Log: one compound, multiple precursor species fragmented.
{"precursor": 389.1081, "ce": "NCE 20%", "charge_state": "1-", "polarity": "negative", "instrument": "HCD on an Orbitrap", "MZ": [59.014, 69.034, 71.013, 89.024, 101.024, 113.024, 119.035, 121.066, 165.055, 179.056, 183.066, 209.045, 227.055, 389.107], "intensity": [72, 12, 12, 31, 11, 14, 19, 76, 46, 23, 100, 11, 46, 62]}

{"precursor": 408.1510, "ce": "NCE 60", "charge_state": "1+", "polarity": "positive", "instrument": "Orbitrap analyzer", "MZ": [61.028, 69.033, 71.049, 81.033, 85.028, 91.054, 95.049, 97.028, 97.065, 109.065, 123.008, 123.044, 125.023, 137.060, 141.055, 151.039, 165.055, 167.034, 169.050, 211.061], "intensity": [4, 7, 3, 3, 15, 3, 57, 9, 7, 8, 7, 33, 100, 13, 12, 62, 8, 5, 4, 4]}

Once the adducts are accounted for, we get 390.1154 from 389.1081 as [M-H]-; 390.1172 from 408.1510 as [M+NH4]+.
1. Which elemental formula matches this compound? C16H22O11
2. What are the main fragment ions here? from the [M-H]- precursor, 227.055 C10H11O6-; 183.066 C9H11O4-; 165.055 C9H9O3-; 121.066 C8H9O-; 59.014 C2H3O2-
3. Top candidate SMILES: C12CC(=O)OC(C)C1C(OC1OC(CO)C(O)C(O)C1O)OC=C2C(=O)O
